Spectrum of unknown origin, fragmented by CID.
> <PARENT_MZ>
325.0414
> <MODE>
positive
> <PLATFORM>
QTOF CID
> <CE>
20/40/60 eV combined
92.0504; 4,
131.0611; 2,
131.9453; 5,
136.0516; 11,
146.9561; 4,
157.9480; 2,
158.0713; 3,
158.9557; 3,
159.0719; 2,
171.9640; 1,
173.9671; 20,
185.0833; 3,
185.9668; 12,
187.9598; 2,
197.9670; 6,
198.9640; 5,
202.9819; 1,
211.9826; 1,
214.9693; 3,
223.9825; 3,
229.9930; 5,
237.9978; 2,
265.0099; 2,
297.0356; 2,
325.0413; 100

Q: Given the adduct [M+H]+, what is the neutral mass? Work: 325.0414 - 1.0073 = 324.0341 Da.
The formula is C11H13BrN6O (+2.2 ppm, RDBE 8).
Working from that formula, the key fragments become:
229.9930 C7H9BrN3O+, loss of C4H5N3
197.9670 C6H5BrN3+, loss of C5H9N3O
185.9668 C5H5BrN3+, loss of C6H9N3O
173.9671 C4H5BrN3+, loss of C7H9N3O
158.0713 C9H8N3+, loss of C2H6BrN3O
136.0516 C6H6N3O+, loss of C5H8BrN3
Possible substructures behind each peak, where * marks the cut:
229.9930 *C(CN(*)c1ncncc1Br)OC
197.9670 *CN(C*)c1ncncc1Br
173.9671 *N(*)c1ncncc1Br
It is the C11H13BrN6O compound drawn as COC1CN(c2ncncc2Br)CC1c1c[nH]nn1.
No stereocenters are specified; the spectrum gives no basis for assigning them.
